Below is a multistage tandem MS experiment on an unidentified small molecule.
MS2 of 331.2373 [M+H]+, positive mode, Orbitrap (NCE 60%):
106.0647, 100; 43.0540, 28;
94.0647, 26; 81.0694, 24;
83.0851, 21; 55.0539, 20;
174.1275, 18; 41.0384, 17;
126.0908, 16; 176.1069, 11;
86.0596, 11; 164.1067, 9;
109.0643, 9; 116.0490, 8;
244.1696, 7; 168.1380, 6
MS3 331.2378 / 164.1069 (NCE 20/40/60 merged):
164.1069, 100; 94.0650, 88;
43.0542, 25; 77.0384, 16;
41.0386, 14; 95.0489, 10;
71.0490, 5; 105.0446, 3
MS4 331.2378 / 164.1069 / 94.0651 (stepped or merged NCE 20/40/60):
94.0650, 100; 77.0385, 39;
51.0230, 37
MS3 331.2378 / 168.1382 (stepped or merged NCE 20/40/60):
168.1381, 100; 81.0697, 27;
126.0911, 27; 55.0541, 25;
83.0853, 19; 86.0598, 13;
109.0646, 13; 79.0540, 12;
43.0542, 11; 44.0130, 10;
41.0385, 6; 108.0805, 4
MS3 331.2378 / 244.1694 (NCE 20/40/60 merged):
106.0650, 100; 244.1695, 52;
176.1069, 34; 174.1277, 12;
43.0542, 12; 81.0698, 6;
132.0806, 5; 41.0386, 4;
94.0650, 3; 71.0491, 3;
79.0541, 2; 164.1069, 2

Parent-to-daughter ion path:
C20H31N2O2+, minus C10H17NO gives C10H14NO+, minus C4H6O gives C6H8N+
C20H31N2O2+, minus C10H13NO gives C10H18NO+
C20H31N2O2+, minus C4H9NO gives C16H22NO+
Formula:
C20H30N2O2
Compound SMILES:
CC(C)NC(=O)C1(c2ccc(NC(=O)C(C)C)cc2)CCCCC1
